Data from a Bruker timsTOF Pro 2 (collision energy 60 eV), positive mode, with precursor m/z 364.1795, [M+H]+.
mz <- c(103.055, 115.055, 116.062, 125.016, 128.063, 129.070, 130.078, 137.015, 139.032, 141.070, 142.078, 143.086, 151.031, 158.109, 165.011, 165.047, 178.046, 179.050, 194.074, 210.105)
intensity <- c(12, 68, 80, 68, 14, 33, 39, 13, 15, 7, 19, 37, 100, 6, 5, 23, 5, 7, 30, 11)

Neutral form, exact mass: 363.1714
Write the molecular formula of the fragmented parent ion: C19H27ClN3O2+
Which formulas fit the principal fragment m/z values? 151.031 C9H8Cl+, 125.016 C7H6Cl+, 116.062 C9H8+
Annotate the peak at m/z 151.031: C9H8Cl+
Loss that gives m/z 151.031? C10H19N3O2
Which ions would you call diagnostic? 125.016 = chlorobenzyl
Formula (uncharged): C19H26ClN3O2
Rings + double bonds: 8
Groups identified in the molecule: lactam; urea; benzene ring; piperidine; aryl chloride
Can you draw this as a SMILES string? CN1CC(CNC(=O)N2CCC(C)(c3cccc(Cl)c3)CC2)CC1=O
Proper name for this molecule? 4-(3-chlorophenyl)-4-methyl-N-[(1-methyl-5-oxopyrrolidin-3-yl)methyl]piperidine-1-carboxamide
